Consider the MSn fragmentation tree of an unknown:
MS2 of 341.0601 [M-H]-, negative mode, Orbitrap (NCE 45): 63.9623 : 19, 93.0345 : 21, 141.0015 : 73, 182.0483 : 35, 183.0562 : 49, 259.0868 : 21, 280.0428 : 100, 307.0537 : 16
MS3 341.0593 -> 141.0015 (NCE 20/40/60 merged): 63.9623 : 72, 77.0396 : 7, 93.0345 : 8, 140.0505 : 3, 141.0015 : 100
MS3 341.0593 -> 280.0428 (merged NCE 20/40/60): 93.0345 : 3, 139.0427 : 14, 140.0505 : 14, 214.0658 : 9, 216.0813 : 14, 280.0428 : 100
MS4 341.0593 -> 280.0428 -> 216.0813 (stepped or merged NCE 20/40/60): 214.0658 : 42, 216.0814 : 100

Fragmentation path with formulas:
C17H13N2O4S- -(C11H8N2O2)-> C6H5O2S-
C17H13N2O4S- -(CH3NO2)-> C16H10NO2S-
formula	C17H14N2O4S
smiles	O=C(C=CC#Cc1cccc(NS(=O)(=O)c2ccccc2)c1)NO
name	oxamflatin
